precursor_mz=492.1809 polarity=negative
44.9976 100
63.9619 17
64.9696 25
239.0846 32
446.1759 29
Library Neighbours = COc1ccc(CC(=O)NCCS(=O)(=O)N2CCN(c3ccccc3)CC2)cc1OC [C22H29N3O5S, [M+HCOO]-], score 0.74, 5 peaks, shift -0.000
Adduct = [M+HCOO]-
Neutral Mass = 447.1828
Candidate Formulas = C22H29N3O5S (-0.2 ppm), C21H27FN5O3P (-1.9 ppm), C15H23F6N7O2 (+2.1 ppm), C15H32ClFN5O5P (+3.0 ppm), C17H24F3N7O4 (-3.3 ppm); 83 CHNOPSFCl formulas within 5 ppm
Formula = C22H29N3O5S
Precursor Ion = C23H30N3O7S-
Fragments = 446.1759 C22H28N3O5S-; 64.9696 HO2S-; 63.9619 O2S-
Smiles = COc1cccc(OC)c1C(=O)NCCS(=O)(=O)N1CCN(Cc2ccccc2)CC1
Instrument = Orbitrap ID-X
Collision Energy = stepped or merged NCE 15/20/60
